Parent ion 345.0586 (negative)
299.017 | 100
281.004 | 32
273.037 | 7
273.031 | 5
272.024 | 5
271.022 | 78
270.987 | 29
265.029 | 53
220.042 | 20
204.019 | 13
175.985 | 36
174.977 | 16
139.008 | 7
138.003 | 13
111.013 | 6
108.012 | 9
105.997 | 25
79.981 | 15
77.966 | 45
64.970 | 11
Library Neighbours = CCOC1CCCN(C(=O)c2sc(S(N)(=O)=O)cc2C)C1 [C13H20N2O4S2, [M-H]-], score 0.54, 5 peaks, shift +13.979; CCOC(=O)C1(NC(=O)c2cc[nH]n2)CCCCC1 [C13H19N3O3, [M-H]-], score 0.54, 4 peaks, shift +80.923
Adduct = [M-H]-
Candidate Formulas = C11H12F2N6O3S (-0.3 ppm), C13H18N2O5S2 (+0.5 ppm), C11H23O6PS2 (-4.3 ppm), C12H21Cl2FN2O2S (-7.5 ppm); 120 CHNOPSFCl formulas within 10 ppm
Formula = C13H18N2O5S2
Neutral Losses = C2H6O (ethanol) to 299.017
Smiles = CCOC(=O)C1CCCN1C(=O)c1sc(S(N)(=O)=O)cc1C
Instrument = Bruker timsTOF Pro 2
Collision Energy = 40 eV
Ccs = 183.1
